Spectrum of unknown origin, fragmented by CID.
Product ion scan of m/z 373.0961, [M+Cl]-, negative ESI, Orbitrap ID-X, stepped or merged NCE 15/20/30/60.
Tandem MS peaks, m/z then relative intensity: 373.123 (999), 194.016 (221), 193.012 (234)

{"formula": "C19H18N2O4", "groups": "amide; methoxy; benzene ring; pyridine; furan", "smiles": "COc1cc(OC)cc(C(=O)NCc2cncc(-c3ccco3)c2)c1"}
